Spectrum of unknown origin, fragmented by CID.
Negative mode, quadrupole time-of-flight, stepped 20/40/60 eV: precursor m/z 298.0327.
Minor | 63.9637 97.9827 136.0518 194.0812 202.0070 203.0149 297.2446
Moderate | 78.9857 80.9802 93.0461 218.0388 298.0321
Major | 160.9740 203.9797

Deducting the [M-H]- adduct from the precursor gives 298.0327 + 1.0073 = 299.0400 Da.
With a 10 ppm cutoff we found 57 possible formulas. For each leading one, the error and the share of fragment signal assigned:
C11H13N3O3S2 +0.5 ppm, 99%
C7H9F3N5O3P +1.6 ppm, 98%
C8H14FN3O4S2 -3.3 ppm, 99%
C8H11F2N3O5S +4.1 ppm, 99%
C7H12F2N5O2PS -5.9 ppm, 99%
Tie-break: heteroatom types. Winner C11H13N3O3S2 (+0.5 ppm, RDBE 7); runner-up C8H14FN3O4S2 needs more element kinds.
Assigned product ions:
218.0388 C10H8N3OS-, loss of CH4O2S
203.9797 C6H6NO3S2-, loss of C5H6N2
160.9740 C5H5O2S2-, loss of C6H7N3O
80.9802 C4HS-, loss of C7H11N3O3S
78.9857 CH3O2S-, loss of C10H9N3OS
Pretty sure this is CC(NC(=O)c1ccc(S(C)(=O)=O)s1)c1ncc[nH]1 - formula checks out as C11H13N3O3S2.
